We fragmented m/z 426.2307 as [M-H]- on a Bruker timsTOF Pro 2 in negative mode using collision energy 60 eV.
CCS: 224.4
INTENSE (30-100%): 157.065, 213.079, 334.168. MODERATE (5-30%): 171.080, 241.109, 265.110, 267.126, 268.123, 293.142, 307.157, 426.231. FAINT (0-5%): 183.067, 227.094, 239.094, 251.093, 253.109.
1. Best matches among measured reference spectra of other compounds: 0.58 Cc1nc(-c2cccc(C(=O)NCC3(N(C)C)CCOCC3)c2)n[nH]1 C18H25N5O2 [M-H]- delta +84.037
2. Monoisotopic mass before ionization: 427.2372
3. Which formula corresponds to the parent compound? C26H29N5O
4. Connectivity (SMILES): c1cc(-c2nnc(C)[nH]2)ccc1C(=O)N1CC2CCC1C1CN(Cc3ccccc3)CC21
